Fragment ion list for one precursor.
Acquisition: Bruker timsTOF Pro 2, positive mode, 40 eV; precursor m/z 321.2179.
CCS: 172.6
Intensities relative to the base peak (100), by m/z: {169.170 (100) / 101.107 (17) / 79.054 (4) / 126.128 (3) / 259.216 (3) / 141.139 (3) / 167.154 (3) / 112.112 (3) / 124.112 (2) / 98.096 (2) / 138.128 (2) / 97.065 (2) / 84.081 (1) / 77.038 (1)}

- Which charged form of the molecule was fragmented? [M+H]+
- Give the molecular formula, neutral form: C18H28N2O3
- Enter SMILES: O=C(O)C1(C(=O)N2CCCN(C3CCCC3)CC2)CC=CCC1
